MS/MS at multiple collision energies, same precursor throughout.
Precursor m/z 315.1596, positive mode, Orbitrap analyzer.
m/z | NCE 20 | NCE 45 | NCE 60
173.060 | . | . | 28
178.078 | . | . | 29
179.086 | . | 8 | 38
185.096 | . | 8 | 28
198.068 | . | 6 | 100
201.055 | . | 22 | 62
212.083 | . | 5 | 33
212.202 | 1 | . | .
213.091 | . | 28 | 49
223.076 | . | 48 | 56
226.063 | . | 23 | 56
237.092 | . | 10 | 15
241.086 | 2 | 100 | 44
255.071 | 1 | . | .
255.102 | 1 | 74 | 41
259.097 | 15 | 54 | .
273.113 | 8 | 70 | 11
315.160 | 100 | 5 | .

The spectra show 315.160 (C19H23O4+) as the strongest signal at low energy, with 198.068 (C13H10O2+) taking its place at high energy.
Adduct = [M+H]+
Fragments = 273.113 C16H17O4+; 255.102 C16H15O3+; 241.086 C15H13O3+; 237.092 C16H13O2+; 226.063 C14H10O3+; 223.076 C15H11O2+; 213.091 C14H13O2+; 212.083 C14H12O2+
Formula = C19H22O4
Class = Furanocoumarins
Smiles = C=CC(C)(C)c1cc2cc3c(cc2oc1=O)OC(C(C)(C)O)C3
Name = Rutamarin alcohol
